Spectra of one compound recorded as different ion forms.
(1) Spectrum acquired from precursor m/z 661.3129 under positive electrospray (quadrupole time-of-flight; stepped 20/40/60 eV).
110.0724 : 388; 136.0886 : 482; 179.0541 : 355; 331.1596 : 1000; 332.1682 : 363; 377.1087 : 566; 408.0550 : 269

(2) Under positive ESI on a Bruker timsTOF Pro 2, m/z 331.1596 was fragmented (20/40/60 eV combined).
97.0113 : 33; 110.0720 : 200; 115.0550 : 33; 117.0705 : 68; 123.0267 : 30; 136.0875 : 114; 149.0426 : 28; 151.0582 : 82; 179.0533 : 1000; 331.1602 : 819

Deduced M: 330.1528 from 661.3129 as [2M+H]+, 330.1523 from 331.1596 as [M+H]+.
What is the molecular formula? C17H22N4OS. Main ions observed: from the [M+H]+ precursor, 179.0533 C10H11OS+, 151.0582 C9H11S+, 136.0875 C7H10N3+, 110.0720 C5H8N3+, 97.0113 C5H5S+. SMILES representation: CC1CCc2c(C(=O)NC(C)c3nnc4n3CCC4)csc2C1.
